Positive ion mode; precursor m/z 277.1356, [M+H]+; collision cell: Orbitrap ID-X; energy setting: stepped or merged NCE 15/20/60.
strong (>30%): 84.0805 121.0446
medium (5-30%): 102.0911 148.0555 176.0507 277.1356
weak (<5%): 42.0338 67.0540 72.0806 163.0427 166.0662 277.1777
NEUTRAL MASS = 276.1274
PRECURSOR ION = C15H18FN2O2+
FRAGMENTS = 176.0507 C10H7FNO+, 102.0911 C5H12NO+, 84.0805 C5H10N+
FORMULA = C15H17FN2O2
RDBE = 8
GROUPS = amide; alcohol; benzene ring; indole; aryl fluoride
SMILES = Cc1cc(F)cc2[nH]c(C(=O)NC3(CCO)CC3)cc12
